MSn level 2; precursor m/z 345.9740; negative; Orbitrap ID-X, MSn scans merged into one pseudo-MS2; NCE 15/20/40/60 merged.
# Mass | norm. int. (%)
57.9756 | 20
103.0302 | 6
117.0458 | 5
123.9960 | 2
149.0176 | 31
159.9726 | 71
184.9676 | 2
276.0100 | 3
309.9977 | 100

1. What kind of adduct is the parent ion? [M+Cl]-
2. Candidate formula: C13H11Cl2N3S
3. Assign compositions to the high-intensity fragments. 309.9977 C13H10Cl2N3S-; 159.9726 C6H4Cl2N-; 149.0176 C7H5N2S-; 117.0458 C7H5N2-; 57.9756 CNS-
4. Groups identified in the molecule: aniline nitrogen, thiol, benzene ring, pyridine, aryl chloride
5. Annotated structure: SC(=NCc1cccnc1)Nc1ccc(Cl)c(Cl)c1
